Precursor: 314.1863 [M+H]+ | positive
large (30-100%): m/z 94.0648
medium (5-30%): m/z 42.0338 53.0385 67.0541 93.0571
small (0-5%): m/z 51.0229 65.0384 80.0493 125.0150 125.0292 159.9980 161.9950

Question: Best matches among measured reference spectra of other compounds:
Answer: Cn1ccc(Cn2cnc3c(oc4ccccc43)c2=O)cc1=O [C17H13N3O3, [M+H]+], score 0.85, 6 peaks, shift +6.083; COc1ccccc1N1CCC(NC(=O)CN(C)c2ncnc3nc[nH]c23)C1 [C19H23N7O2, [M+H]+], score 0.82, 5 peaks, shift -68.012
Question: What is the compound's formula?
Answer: C18H23N3O2
Question: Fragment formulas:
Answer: 94.0648 C6H8N+; 93.0571 C6H7N+; 53.0385 C4H5+
Question: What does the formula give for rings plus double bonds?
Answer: 9
Question: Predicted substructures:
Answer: amide, methoxy, tertiary amine, benzene ring, piperazine
Question: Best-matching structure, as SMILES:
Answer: c1ccn(C)c1CN1CCN(C(=O)c2ccc(OC)cc2)CC1
Question: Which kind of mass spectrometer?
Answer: Orbitrap ID-X, MSn scans merged into one pseudo-MS2
Question: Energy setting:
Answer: merged NCE 15/20/40/60
